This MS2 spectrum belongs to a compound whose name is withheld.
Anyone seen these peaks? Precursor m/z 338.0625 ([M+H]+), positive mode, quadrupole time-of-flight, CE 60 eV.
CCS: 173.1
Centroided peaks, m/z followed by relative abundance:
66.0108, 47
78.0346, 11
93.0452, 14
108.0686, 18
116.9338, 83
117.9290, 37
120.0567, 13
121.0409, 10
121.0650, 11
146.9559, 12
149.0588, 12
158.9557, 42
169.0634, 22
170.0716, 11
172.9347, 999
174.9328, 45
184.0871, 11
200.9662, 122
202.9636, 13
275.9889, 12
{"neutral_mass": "337.0538", "precursor_ion": "C13H17BrN5O+", "fragments": "200.9662 C6H6BrN2O+, 172.9347 C4H2BrN2O+, 158.9557 C4H4BrN2+", "formula": "C13H16BrN5O", "rdbe": "8", "groups": "amide, aniline nitrogen, pyridine, pyrazole, aryl bromide", "smiles": "CCn1cc(Br)c(C(=O)Nc2cccnc2N(C)C)n1"}
